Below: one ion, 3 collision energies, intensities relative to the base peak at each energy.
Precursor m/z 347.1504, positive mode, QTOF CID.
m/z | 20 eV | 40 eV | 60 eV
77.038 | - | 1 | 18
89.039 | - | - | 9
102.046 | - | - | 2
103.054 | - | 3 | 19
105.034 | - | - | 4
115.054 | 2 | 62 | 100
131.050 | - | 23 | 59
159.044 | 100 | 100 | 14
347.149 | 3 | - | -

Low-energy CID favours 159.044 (C10H7O2+), whereas high-energy CID favours 115.054 (C9H7+).
1. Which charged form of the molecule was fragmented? [M+H]+
2. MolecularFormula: C20H18N4O2
3. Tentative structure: N#Cc1ccnc(N2CCN(C(=O)C3=Cc4ccccc4OC3)CC2)c1
